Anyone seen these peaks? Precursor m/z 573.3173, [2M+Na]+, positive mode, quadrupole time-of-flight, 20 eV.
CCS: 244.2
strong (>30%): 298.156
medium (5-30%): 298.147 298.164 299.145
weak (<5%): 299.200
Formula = C15H21N3O2
